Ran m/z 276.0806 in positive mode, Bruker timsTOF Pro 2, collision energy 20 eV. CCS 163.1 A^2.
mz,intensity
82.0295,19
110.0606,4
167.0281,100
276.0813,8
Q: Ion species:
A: [M+H]+
Q: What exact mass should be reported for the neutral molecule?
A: 275.0728
Q: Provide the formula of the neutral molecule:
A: C13H13N3O2S
Q: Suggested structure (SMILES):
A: CCc1nocc1Cn1cnc2c(C)csc2c1=O
